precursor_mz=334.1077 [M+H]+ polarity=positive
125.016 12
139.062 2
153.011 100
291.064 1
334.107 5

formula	C15H16ClN5O2
smiles	Cc1ccc(C(=O)N(C)Cc2nnc3n2CCNC3=O)cc1Cl
instrument	Bruker timsTOF Pro 2
collision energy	40 eV
ccs	182.2
